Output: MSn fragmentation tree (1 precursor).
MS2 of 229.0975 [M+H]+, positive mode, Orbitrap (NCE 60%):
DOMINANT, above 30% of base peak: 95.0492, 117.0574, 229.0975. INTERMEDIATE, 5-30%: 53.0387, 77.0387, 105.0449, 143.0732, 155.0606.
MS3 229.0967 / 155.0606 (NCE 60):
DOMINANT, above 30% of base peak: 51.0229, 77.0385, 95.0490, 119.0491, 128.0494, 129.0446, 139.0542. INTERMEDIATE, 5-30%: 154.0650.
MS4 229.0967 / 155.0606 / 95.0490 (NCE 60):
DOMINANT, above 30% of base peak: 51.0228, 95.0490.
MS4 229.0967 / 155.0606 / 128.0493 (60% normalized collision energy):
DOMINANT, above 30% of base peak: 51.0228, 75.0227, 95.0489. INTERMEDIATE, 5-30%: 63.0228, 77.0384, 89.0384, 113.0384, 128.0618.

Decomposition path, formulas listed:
C13H13N2O2+, minus C3H6O2 gives C10H7N2+, minus CHN gives C9H6N+
Molecular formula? C13H12N2O2
Structural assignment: c1ccc(-n2nc(C(=O)O)c3c2CCC3)cc1
